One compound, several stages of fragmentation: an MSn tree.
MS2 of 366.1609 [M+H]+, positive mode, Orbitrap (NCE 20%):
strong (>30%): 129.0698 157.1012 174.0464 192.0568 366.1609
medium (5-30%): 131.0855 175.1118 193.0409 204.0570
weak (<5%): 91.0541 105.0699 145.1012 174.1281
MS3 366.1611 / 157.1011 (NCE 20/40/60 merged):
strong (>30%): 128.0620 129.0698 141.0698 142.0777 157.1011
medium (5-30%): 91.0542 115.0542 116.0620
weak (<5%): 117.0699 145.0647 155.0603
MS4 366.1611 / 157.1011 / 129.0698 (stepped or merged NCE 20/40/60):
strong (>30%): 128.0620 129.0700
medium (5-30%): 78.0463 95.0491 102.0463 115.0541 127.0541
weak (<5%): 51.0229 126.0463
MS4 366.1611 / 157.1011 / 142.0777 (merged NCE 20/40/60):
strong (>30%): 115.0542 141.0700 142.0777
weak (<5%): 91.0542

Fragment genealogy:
C21H21FN3O2+, minus C9H8FN3O2 gives C12H13+, minus C2H4 gives C10H9+
C21H21FN3O2+, minus C9H8FN3O2 gives C12H13+, minus CH3 gives C11H10+
Formula	C21H20FN3O2
Smiles	c1(C2(CNC(=O)c3cc(F)cc4nccnc34)CCOCC2)ccccc1
